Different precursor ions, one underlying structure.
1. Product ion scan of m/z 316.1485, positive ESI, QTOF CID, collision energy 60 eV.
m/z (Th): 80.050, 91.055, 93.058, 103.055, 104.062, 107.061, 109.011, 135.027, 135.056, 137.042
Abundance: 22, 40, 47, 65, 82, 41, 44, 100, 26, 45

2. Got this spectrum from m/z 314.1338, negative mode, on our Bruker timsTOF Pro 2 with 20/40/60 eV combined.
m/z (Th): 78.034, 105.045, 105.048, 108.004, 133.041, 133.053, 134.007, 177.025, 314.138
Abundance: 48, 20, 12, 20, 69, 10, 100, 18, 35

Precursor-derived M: 315.1412 from 316.1485 as [M+H]+, 315.1411 from 314.1338 as [M-H]-.
formula: C17H21N3OS
fragments: from the [M+H]+ precursor, 137.042 C8H9S+, 135.027 C8H7S+, 104.062 C8H8+, 103.055 C8H7+, 93.058 C6H7N+
smiles: c1cc(SCC)ccc1C(C)NC(=O)NCc1ccncc1
